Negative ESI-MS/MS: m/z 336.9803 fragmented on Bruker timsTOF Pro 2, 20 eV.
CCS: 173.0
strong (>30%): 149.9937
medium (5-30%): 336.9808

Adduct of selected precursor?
[M-H]-
Based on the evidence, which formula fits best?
C10H9ClF2N4OS2
Fragment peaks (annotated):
149.9937 C3H2F2N3S-
Molecular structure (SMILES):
CC(NC(=O)Nc1nnc(C(F)F)s1)c1ccc(Cl)s1
